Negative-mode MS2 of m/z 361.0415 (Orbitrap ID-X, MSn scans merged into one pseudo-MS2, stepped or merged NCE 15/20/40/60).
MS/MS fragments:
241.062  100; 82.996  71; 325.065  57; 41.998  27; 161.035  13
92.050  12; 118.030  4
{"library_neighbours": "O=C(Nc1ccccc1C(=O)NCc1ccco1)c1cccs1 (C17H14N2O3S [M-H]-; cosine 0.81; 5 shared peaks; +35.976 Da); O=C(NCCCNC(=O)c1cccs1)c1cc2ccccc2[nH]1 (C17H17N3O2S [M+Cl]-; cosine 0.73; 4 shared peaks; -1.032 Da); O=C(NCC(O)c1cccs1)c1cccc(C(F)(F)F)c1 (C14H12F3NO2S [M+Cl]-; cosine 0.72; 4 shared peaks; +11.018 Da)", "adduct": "[M+Cl]-", "neutral_mass": "326.0725", "candidate_formulas": "C17H14N2O3S (-1.3 ppm), C12H15ClN6OS (+1.4 ppm), C14H15FN2O4S (-4.8 ppm); 45 CHNOPSFCl formulas within 5 ppm", "formula": "C17H14N2O3S", "neutral_losses": "ClH (hydrogen chloride) to 325.065", "smiles": "O=C(NCc1ccco1)c1cccc(NC(=O)c2cccs2)c1"}
